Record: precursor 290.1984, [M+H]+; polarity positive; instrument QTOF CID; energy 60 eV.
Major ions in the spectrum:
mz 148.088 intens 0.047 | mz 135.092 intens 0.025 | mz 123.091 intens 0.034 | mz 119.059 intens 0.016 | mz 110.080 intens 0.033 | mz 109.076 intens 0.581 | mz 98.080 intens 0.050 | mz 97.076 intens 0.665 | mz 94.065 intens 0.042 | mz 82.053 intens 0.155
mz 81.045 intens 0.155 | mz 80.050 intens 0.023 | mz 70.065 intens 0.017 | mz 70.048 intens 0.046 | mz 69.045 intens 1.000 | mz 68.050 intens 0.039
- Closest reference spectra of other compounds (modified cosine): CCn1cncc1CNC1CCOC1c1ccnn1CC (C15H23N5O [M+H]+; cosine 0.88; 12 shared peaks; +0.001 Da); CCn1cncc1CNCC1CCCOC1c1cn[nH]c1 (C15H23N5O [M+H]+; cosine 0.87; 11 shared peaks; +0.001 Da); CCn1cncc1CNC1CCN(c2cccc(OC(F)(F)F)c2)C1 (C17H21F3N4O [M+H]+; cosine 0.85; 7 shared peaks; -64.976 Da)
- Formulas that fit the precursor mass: C12H24FN5O2 (-1.0 ppm), C15H23N5O (+3.0 ppm), C10H23F4N5 (+7.5 ppm), C14H27NO5 (+7.6 ppm); 8 CHNOPSFCl formulas within 10 ppm
- Composition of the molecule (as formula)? C15H23N5O
- Parent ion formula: C15H24N5O+
- Major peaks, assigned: 148.088 C8H10N3+; 109.076 C6H9N2+; 97.076 C5H9N2+; 94.065 C6H8N+; 82.053 C4H6N2+; 81.045 C4H5N2+; 69.045 C3H5N2+; 68.050 C4H6N+
- Which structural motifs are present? secondary amine; imidazole; pyrazole
- Can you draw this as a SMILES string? C1CC(NCc2cncn2CC)C(c2cn(C)nc2C)O1
- Name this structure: (2R,3S)-2-(1,3-dimethyl-1H-pyrazol-4-yl)-N-[(1-ethyl-1H-imidazol-5-yl)methyl]oxolan-3-amine
